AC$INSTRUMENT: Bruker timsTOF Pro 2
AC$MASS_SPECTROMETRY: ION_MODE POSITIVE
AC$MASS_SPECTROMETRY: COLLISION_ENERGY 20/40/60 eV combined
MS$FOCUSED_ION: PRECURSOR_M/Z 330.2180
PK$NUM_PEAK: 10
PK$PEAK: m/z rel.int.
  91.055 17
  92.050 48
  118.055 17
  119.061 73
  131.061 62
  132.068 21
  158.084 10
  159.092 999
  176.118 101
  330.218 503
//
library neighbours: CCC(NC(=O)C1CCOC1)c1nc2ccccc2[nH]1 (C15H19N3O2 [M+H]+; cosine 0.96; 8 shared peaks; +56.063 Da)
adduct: [M+H]+
formula: C19H27N3O2
precursor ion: C19H28N3O2+
fragments: 176.118 C10H14N3+; 159.092 C10H11N2+; 131.061 C8H7N2+; 119.061 C7H7N2+; 92.050 C6H6N+
name: N-[1-(1H-1,3-benzodiazol-2-yl)propyl]-4-(oxan-4-yl)butanamide
smiles: CCC(NC(=O)CCCC1CCOCC1)c1nc2ccccc2[nH]1
